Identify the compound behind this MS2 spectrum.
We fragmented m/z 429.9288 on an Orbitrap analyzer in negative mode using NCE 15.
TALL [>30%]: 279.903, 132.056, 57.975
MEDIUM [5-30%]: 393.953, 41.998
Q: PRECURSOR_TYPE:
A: [M-H]-
Q: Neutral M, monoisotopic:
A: 430.9356
Q: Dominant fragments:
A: 393.953 C14H9IN3OS-, 279.903 C7H4ClINO-, 57.975 CNS-, 41.998 CNO-
Q: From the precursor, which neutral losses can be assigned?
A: ClH (hydrogen chloride) to 393.953
Q: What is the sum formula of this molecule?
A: C14H11ClIN3OS
Q: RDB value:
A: 10
Q: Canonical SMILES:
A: Cc1ccnc(NC(=S)NC(=O)c2cc(I)ccc2Cl)c1
